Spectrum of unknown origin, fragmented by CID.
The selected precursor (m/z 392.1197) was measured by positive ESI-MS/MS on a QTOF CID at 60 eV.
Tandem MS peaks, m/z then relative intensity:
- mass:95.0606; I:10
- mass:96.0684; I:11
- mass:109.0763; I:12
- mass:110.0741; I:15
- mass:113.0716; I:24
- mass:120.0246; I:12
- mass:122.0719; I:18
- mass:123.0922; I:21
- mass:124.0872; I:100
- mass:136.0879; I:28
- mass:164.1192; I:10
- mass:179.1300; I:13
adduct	[M+H]+
formula	C17H18FN5O3S
smiles	Cc1cc(N2CCCC(NS(=O)(=O)c3ccc(F)cc3C#N)C2=O)n(C)n1
